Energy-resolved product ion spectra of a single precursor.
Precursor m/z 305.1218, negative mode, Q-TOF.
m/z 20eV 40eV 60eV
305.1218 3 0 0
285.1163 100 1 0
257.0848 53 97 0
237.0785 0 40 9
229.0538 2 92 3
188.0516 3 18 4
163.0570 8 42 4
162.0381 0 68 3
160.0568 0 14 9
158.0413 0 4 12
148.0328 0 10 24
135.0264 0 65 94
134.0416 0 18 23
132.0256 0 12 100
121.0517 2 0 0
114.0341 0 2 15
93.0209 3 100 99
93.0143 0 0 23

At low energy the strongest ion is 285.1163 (C15H14FN4O-), but at high energy 132.0256 (C8H3FN-) outgrows it.
adduct	[M-H]-
fragments	285.1163 C15H14FN4O-; 257.0848 C13H10FN4O-; 237.0785 C13H9N4O-; 229.0538 C11H6FN4O-; 188.0516 C11H7FNO-; 162.0381 C9H5FNO-; 160.0568 C10H7FN-; 134.0416 C8H5FN-
formula	C15H16F2N4O
smiles	c1(F)cc(F)ccc1C1(NC(=O)c2cnnn2CC)CCC1
